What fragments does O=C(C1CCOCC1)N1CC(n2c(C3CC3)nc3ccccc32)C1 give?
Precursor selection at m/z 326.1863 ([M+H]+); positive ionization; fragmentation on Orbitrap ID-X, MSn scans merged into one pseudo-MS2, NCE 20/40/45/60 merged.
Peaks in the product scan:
```
{"mz": 56.0492, "int": 32}
{"mz": 65.0385, "int": 19}
{"mz": 67.0539, "int": 14}
{"mz": 85.0644, "int": 25}
{"mz": 92.0493, "int": 17}
{"mz": 159.0915, "int": 57}
{"mz": 168.0681, "int": 23}
{"mz": 169.0760, "int": 79}
{"mz": 170.0838, "int": 13}
{"mz": 185.1072, "int": 100}
{"mz": 230.1289, "int": 29}
{"mz": 326.1861, "int": 76}
```
